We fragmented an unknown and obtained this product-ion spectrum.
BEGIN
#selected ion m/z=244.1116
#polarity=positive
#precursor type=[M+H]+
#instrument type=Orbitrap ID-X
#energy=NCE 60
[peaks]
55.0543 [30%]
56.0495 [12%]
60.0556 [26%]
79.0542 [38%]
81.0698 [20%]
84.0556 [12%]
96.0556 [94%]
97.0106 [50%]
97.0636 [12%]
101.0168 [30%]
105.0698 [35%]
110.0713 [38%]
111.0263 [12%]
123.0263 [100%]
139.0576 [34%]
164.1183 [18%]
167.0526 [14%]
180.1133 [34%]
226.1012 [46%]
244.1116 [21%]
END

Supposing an [M+H]+ ion, M works out to 244.1116 - 1.0073 = 243.1043 Da.
Candidate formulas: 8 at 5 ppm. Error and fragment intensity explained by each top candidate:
C8H11F2N7 -0.3 ppm, 48%
C10H17N3O2S +0.7 ppm, 100%
C7H18FN3O3S -4.0 ppm, 23%
No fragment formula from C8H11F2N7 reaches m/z 123.0263, yet C10H17N3O2S explains it as C7H7S+.
We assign C10H17N3O2S, which fits the MS/MS peaks best (+0.7 ppm; RDBE = 4).
Fragment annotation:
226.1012 C10H16N3OS+, loss of water (H2O)
123.0263 C7H7S+, loss of C3H11N3O2
97.0106 C5H5S+, loss of C5H13N3O2
96.0556 C4H6N3+, loss of C6H12O2S
79.0542 C6H7+, loss of C4H11N3O2S
Bond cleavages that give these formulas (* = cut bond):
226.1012 *C(=O)CCCCC1SCC2NC(N)=NC21
96.0556 *CC1NC(N)=NC1*
Any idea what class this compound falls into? Organoheterocyclic compounds / Biotin and derivatives
The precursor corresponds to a C10H17N3O2S species with structure NC1=NC2C(CSC2CCCCC(=O)O)N1.
